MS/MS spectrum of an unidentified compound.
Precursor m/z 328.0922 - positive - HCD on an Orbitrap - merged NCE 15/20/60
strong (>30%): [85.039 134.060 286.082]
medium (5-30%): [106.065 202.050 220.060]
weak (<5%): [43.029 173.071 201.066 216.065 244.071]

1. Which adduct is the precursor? [M+H]+
2. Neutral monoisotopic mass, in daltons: 327.0855
3. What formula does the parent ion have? C16H14N3O5+
4. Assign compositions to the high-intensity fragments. 286.082 C14H12N3O4+; 202.050 C11H8NO3+; 85.039 C3H5N2O+
5. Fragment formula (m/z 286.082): C14H12N3O4+
6. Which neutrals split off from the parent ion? C2H2O (ketene) to 286.082
7. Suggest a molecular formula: C16H13N3O5
8. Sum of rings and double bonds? 12
9. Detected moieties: ester, ketone, benzene ring, pyridine
10. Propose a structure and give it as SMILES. CC(=O)Oc1c(C(=O)c2nnc(C)o2)c(=O)n(C)c2ccccc12
